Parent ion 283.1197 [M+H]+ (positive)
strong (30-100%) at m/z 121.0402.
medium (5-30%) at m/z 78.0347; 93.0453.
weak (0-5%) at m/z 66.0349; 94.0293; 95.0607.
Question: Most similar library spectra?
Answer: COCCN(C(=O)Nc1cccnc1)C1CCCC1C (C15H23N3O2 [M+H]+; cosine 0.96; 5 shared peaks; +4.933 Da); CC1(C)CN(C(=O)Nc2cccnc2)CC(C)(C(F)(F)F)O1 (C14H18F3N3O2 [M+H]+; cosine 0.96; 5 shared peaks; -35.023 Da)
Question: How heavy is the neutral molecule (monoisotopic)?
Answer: 282.1117
Question: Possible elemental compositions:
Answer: C8H14N10S (+0.2 ppm), C15H14N4O2 (+2.7 ppm), C11H22O6S (-4.6 ppm); 26 CHNOPSFCl formulas within 10 ppm
Question: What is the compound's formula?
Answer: C15H14N4O2
Question: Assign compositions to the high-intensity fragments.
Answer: 121.0402 C6H5N2O+; 93.0453 C5H5N2+; 78.0347 C5H4N+
Question: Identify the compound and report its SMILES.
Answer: O=C(Nc1cccnc1)C1(C(=O)Nc2cccnc2)CC1
Question: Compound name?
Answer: N'1,N1-bis(pyridin-3-yl)cyclopropane-1,1-dicarboxamide
Question: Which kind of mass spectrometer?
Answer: Bruker timsTOF Pro 2
Question: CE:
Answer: 60 eV
Question: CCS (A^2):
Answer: 174.1
